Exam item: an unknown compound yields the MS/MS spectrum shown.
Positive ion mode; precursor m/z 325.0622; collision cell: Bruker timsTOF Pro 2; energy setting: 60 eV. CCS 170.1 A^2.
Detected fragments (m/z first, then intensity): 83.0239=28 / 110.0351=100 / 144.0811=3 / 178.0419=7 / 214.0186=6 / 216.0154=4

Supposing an [M+H]+ ion, M works out to 325.0622 - 1.0073 = 324.0549 Da.
Formula: C14H14Cl2N4O, +1.4 ppm, RDBE 9 (one of 100 candidates at 10 ppm).
Observed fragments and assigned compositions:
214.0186 C10H10Cl2N+, loss of C4H5N3O
178.0419 C10H9ClN+, loss of C4H6ClN3O
110.0351 C4H4N3O+, loss of C10H11Cl2N
For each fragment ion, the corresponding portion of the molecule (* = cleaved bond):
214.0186 *N1CCCc2c1cc(Cl)c(C)c2Cl
110.0351 *C(=O)c1ncn(C)n1
Formula C14H14Cl2N4O - structure Cc1c(Cl)cc2c(c1Cl)CCCN2C(=O)c1ncn(C)n1.
